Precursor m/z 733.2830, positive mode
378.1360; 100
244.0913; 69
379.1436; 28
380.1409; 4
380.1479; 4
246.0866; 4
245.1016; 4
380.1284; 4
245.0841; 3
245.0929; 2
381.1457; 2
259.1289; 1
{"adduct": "[2M+Na]+", "formula": "C18H21N5OS", "precursor_ion": "C36H42N10NaO2S2+", "fragments": "378.1360 C18H21N5NaOS+", "instrument": "Bruker timsTOF Pro 2", "collision_energy": "20/40/60 eV combined", "ccs": "261.2"}
